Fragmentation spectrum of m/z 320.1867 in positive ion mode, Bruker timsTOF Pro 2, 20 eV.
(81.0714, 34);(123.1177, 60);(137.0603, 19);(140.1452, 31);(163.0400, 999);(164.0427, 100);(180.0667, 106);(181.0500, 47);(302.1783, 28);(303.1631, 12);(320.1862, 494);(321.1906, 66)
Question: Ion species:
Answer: [M+H]+
Question: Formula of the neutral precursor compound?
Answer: C18H25NO4
Question: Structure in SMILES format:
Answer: O=C(NC(CCO)C1CCCCC1)c1ccc2c(c1)OCCO2
Question: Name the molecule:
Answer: N-(1-cyclohexyl-3-hydroxypropyl)-2,3-dihydro-1,4-benzodioxine-6-carboxamide
